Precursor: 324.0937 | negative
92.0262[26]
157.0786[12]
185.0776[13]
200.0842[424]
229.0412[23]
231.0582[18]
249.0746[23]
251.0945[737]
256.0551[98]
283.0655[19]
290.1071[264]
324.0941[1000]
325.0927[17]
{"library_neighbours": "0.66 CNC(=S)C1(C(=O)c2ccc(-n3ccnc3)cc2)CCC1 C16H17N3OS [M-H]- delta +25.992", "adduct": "[M-H]-", "neutral_mass": "325.0997", "candidate_formulas": "C10H20ClF4N3S (+2.2 ppm), C16H15N5OS (+3.8 ppm), C10H17ClF5N3O (+9.1 ppm); 58 CHNOPSFCl formulas within 10 ppm", "formula": "C16H15N5OS", "smiles": "Nc1ccnc(CSc2nc(=O)c(C)c(-c3ccccc3)[nH]2)n1", "instrument": "Bruker timsTOF Pro 2", "collision_energy": "20 eV", "ccs": "179.1"}
